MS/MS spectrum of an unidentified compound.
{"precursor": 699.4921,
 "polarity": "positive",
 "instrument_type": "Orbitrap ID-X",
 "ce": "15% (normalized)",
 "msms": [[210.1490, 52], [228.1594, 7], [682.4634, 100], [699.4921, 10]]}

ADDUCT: [M+NH4]+
NEUTRAL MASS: 681.4564
PRECURSOR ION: C36H67N4O9+
FRAGMENTS: 682.4634 C36H64N3O9+
NEUTRAL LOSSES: H3N (ammonia from the adduct) to 682.4634
FORMULA: C36H63N3O9
RDBE: 7
CLASS: Depsipeptides
GROUPS: lactone; lactam
NAME: Enniatin A
SMILES: CCC(C)C1C(=O)OC(C(C)C)C(=O)N(C)C(C(C)CC)C(=O)OC(C(C)C)C(=O)N(C)C(C(C)CC)C(=O)OC(C(C)C)C(=O)N1C
MAIN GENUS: Fusarium
